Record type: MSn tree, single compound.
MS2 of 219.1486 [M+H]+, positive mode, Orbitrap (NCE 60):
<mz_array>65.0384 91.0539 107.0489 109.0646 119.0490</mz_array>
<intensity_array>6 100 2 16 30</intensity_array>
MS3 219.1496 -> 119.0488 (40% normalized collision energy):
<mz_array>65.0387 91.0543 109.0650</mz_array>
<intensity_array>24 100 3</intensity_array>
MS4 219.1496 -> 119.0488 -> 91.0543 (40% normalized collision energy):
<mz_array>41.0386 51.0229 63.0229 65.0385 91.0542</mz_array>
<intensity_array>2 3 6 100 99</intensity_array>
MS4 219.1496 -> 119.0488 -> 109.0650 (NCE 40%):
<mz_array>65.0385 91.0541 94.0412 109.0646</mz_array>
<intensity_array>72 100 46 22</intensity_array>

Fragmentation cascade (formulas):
C13H19N2O+ -(C5H12N2)-> C8H7O+ -(CO)-> C7H7+
Give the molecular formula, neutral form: C13H18N2O
Proposed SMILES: C1CN(C(=O)c2ccccc2C)CCC1N
What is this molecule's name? 1-(2-METHYLBENZOYL)PIPERIDIN-4-AMINE
